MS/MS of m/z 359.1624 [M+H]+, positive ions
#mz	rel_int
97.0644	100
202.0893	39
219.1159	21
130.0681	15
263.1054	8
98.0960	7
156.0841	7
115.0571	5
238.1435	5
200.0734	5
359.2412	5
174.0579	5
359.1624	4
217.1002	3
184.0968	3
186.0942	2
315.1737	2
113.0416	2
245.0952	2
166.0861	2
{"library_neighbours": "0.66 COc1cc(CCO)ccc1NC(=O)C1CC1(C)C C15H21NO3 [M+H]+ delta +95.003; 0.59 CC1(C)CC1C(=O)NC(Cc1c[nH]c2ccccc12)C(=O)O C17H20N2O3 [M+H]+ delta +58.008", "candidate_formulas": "C10H27N6O4PS (-0.2 ppm), C16H26N2O5S (-3.1 ppm), C14H20F2N6O3 (-3.8 ppm); 40 CHNOPSFCl formulas within 5 ppm", "formula": "C16H26N2O5S", "fragments": "219.1159 C9H19N2O2S+, 202.0893 C9H16NO2S+, 97.0644 C6H9O+", "class": "Organic acids and derivatives > Carboxylic acids and derivatives > Amino acids, peptides, and analogues", "smiles": "CC1(C)CC1C(=O)NC(=CCCCCSCC(N)C(=O)O)C(=O)O", "name": "Cilastatin", "instrument": "Orbitrap ID-X", "collision_energy": "NCE 20%"}
